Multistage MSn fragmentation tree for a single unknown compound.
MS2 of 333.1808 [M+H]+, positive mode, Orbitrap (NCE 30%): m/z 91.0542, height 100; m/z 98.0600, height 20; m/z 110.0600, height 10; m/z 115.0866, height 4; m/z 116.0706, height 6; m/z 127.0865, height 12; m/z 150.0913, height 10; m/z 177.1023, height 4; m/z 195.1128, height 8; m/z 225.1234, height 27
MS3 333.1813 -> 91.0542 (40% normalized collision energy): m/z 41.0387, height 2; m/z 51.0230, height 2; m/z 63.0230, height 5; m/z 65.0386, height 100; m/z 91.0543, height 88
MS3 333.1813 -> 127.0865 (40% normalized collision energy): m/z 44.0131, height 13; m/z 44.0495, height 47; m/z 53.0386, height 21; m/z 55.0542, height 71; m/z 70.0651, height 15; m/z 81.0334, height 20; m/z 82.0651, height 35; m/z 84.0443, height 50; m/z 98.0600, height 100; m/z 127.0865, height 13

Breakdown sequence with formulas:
C18H25N2O4+ -(C11H18N2O4)-> C7H7+
C18H25N2O4+ -(C12H14O3)-> C6H11N2O+
State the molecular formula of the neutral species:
C18H24N2O4
What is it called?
2-{1-[4-(benzyloxy)oxane-4-carbonyl]azetidin-3-yl}acetamide
Suggested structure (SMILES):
NC(=O)CC1CN(C(=O)C2(OCc3ccccc3)CCOCC2)C1
